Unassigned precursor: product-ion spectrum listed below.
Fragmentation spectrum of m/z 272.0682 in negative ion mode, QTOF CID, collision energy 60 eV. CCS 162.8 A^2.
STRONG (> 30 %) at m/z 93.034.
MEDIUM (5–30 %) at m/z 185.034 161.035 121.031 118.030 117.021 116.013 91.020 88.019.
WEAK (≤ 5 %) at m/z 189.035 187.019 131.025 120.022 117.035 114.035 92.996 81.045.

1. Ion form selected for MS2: [M-H]-
2. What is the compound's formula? C13H11N3O4
3. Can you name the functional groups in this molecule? amide; benzene ring; pyrimidine
4. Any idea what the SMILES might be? N(C(=O)c1ccc2c(c1)OCO2)c1cc(C)[nH]c(=O)n1
